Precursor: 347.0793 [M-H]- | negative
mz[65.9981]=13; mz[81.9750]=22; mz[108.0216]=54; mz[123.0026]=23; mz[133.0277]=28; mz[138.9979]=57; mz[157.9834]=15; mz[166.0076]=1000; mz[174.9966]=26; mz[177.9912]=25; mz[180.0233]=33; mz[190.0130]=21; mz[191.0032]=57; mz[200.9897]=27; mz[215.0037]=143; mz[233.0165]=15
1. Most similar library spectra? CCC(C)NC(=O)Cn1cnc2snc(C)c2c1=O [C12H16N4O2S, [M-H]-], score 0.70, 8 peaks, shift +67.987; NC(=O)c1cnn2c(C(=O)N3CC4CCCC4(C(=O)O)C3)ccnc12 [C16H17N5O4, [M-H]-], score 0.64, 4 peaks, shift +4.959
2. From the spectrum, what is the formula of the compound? C13H15F3N4O2S
3. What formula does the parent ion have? C13H14F3N4O2S-
4. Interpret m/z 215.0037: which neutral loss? C4H11F3O
5. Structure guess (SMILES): Cc1nsc2ncn(CC(=O)N(CC(F)(F)F)C(C)C)c(=O)c12
6. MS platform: Bruker timsTOF Pro 2
7. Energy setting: 60 eV
8. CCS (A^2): 184.0
